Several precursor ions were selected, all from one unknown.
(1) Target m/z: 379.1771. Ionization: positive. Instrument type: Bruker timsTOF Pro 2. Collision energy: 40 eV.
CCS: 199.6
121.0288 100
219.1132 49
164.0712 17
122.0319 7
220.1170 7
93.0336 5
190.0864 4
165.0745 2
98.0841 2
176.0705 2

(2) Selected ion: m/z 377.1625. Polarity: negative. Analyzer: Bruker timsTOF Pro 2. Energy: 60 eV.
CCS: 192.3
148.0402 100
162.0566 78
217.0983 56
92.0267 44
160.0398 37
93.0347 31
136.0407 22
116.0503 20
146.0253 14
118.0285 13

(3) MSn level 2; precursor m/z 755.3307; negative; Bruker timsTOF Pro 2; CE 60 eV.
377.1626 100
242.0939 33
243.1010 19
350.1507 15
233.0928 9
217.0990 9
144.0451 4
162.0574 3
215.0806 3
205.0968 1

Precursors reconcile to 378.1698 from 379.1771 as [M+H]+, 378.1698 from 377.1625 as [M-H]-, 378.1690 from 755.3307 as [2M-H]-.
Q: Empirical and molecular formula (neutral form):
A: C21H22N4O3
Q: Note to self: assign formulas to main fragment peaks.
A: from the [M-H]- precursor, 217.0983 C12H13N2O2-, 162.0566 C9H8NO2-, 160.0398 C9H6NO2-, 148.0402 C8H6NO2-, 92.0267 C4H2N3-
Q: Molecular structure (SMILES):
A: Cc1ccccc1-c1nnc(CN2CCN(C(=O)c3cccc(O)c3)CC2)o1
Q: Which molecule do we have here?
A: 3-(4-{[5-(2-methylphenyl)-1,3,4-oxadiazol-2-yl]methyl}piperazine-1-carbonyl)phenol
